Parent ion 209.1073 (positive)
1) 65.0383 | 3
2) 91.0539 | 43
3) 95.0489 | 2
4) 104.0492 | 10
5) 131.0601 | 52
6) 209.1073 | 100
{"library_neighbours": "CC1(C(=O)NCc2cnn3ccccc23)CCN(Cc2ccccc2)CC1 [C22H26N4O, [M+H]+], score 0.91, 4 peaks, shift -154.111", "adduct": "[M+H]+", "formula": "C14H12N2", "fragments": "131.0601 C8H7N2+, 91.0539 C7H7+", "neutral_losses": "C6H6 (benzene) to 131.0601", "class": "Organoheterocyclic compounds / Benzimidazoles", "np_class": "Alkaloids; Anthranilic acid alkaloids", "smiles": "c1(Cc2ccccc2)nc2ccccc2[nH]1", "name": "Bendazol", "reported_from": "Illicium verum", "instrument": "Orbitrap ID-X", "collision_energy": "merged NCE 20/45/60"}
